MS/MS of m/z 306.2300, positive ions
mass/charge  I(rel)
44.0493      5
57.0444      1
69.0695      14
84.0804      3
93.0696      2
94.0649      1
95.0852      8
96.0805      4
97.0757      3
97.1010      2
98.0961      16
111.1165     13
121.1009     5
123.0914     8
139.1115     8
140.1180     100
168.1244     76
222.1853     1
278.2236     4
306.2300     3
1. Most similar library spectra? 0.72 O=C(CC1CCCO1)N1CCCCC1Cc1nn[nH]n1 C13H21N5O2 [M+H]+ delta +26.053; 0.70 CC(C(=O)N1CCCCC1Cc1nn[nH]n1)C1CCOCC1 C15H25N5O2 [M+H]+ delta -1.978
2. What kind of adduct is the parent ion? [M+H]+
3. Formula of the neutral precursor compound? C16H27N5O
4. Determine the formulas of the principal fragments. 168.1244 C7H14N5+; 139.1115 C9H15O+; 121.1009 C9H13+; 111.1165 C8H15+; 98.0961 C6H12N+; 95.0852 C7H11+; 69.0695 C5H9+; 44.0493 C2H6N+
5. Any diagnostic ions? 84.0804 = tetrahydropyridinium (piperidine type)
6. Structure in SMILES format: CC1CCCCC1CC(=O)N1CCCC(Cc2nn[nH]n2)C1
7. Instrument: Orbitrap ID-X
8. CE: NCE 30
